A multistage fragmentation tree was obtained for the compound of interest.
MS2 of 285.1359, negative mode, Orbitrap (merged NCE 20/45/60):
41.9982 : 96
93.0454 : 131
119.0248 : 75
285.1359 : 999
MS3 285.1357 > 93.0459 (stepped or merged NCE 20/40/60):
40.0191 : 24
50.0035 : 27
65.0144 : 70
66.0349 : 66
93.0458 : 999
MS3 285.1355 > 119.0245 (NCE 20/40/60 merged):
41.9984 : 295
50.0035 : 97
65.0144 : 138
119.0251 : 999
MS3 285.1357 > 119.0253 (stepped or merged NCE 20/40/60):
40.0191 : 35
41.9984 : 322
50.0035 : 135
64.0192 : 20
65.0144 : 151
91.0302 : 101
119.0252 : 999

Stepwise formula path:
C15H17N4O2- -(C10H12N2O2)-> C5H5N2-
C15H17N4O2- -(C9H14N2O)-> C6H3N2O-
C15H17N4O2- -(C9H14N2O)-> C6H3N2O-
Determine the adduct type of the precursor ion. [M-H]-. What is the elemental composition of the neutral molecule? C15H18N4O2. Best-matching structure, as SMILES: Cn1cc(C(=O)Nc2ccncc2)c(C2CCOCC2)n1.
